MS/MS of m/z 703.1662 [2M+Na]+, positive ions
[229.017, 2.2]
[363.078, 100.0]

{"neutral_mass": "340.0882", "formula": "C18H16N2O3S", "precursor_ion": "C36H32N4NaO6S2+", "instrument": "Bruker timsTOF Pro 2", "collision_energy": "20 eV", "ccs": "241.1"}
